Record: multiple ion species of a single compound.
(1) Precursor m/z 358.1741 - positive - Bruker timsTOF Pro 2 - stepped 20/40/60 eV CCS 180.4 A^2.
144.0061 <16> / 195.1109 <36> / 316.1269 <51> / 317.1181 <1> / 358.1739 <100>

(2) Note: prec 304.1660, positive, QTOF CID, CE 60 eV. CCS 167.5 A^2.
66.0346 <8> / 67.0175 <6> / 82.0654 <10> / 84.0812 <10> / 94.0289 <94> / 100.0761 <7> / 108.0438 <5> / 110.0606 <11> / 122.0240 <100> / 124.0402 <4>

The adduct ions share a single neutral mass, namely 335.1849 from 358.1741 as [M+Na]+, 335.1849 from 304.1660 as [M+H-CH3OH]+.
{"formula": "C17H25N3O4", "fragments": "from the [M+H-CH3OH]+ precursor, 122.0240 C6H4NO2+; 110.0606 C6H8NO+; 94.0289 C5H4NO+; 84.0812 C5H10N+; 82.0654 C5H8N+", "smiles": "C1CCC(COC)(C(=O)NC)N1C(=O)c1cccnc1OC(C)C"}
